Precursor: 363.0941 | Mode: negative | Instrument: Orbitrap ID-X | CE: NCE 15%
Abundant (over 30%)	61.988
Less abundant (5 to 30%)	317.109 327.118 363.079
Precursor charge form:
[M+Cl]-
Determine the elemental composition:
C18H20N2O2S
Assigned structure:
CC1CCN(C(=O)c2cccc(NC(=O)c3cccs3)c2)CC1
Compound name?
N-{3-[(4-methylpiperidin-1-yl)carbonyl]phenyl}thiophene-2-carboxamide
